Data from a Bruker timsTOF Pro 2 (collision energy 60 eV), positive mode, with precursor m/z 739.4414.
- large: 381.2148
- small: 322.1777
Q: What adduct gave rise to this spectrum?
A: [2M+Na]+
Q: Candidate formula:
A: C21H30N2O3
Q: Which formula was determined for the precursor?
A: C42H60N4NaO6+
Q: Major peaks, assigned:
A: 381.2148 C21H30N2NaO3+; 322.1777 C19H25NNaO2+
Q: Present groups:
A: amide, alcohol, benzene ring, piperidine
Q: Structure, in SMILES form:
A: Cc1ccccc1C1(C(=O)N2CCCC(O)(CC(N)=O)C2)CCCCC1
Q: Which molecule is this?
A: 2-{3-hydroxy-1-[1-(2-methylphenyl)cyclohexanecarbonyl]piperidin-3-yl}acetamide
